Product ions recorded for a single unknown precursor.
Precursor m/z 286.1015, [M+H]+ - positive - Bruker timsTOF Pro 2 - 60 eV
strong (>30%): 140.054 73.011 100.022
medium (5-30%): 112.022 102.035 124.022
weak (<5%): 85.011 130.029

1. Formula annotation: C15H15N3OS
2. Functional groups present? amide; nitrile; benzene ring; thiazole
3. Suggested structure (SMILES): Cc1cnc(C(C)(C)NC(=O)c2cccc(C#N)c2)s1
